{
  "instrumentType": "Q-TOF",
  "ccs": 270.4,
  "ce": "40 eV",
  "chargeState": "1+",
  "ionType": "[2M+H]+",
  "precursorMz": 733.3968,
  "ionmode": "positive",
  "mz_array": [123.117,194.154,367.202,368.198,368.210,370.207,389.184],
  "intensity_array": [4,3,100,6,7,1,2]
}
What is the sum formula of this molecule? C22H26N2O3. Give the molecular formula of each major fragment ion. 367.202 C22H27N2O3+, 194.154 C12H20NO+, 123.117 C9H15+. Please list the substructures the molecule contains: ester, amide, benzene ring, pyridine, pyrrolidine. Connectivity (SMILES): c1ccc2nc(C(=O)OCC(=O)N3CC4(C)CC3CC(C)(C)C4)ccc2c1.
